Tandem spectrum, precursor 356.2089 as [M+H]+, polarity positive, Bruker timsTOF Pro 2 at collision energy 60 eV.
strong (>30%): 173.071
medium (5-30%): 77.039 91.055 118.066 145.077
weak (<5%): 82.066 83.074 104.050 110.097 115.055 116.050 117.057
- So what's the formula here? C19H25N5O2
- Which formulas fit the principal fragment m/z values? 173.071 C10H9N2O+, 145.077 C9H9N2+, 118.066 C8H8N+, 116.050 C8H6N+, 104.050 C7H6N+, 91.055 C7H7+, 77.039 C6H5+
- SMILES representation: Cc1ccc2c(C(=O)NC3(C)CCN(C4CCNC4=O)C3)cnn2c1C
